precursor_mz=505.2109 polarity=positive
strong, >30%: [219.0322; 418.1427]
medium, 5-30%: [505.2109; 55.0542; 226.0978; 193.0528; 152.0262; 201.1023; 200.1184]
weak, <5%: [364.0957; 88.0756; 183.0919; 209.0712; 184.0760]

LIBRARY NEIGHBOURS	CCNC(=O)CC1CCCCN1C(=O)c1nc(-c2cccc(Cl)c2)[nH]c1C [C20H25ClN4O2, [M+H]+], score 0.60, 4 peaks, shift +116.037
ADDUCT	[M+H]+
FORMULA	C27H29ClN6O2
FRAGMENTS	418.1427 C23H21ClN5O+; 219.0322 C11H8ClN2O+; 55.0542 C4H7+
SMILES	Cc1c(C(=O)Nc2ccc(N3CCC(N4CCOCC4)CC3)c(C#N)c2)cnn1-c1ccc(Cl)cc1
INSTRUMENT	Orbitrap ID-X
COLLISION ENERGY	NCE 20/45/60 merged
